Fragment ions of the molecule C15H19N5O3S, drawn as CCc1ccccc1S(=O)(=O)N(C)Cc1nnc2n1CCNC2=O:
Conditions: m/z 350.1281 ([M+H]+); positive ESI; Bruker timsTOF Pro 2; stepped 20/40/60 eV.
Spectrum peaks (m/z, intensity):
# Dominant (> 30 %)
105.0703; 152.0698; 350.1290
# Intermediate (5–30 %)
77.0386; 79.0543; 103.0546; 139.0619; 151.0619; 166.0728; 169.0325; 180.0885
# Minor (≤ 5 %)
212.0740
Collision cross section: 178.3
